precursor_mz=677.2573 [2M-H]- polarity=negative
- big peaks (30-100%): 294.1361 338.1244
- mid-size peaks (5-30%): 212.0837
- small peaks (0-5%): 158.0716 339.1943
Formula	C17H17N5O3
Precursor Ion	C34H33N10O6-
Smiles	Cc1cnn(CCC(=O)Nc2cccc(-n3ccc(C(=O)O)n3)c2)c1
Instrument	Bruker timsTOF Pro 2
Collision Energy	40 eV
Ccs	270.8
